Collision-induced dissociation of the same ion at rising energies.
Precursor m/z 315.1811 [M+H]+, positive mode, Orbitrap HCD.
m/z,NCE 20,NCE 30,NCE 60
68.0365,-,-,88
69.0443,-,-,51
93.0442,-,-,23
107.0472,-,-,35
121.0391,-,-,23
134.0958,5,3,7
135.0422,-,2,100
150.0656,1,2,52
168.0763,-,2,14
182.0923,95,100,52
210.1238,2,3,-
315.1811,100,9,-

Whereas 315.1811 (C17H23N4O2+) is the most intense fragment under gentle conditions, 135.0422 (C6H5N3O+) prevails under harsh ones.
Q: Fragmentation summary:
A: 182.0923 C8H12N3O2+, 168.0763 C7H10N3O2+, 150.0656 C7H8N3O+, 135.0422 C6H5N3O+, 121.0391 C6H5N2O+, 107.0472 C5H5N3+, 93.0442 C5H5N2+
Q: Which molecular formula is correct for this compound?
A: C17H22N4O2
Q: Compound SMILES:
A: COCc1nc(OC)cc(N2CC(C)(C)C2c2cccnc2)n1
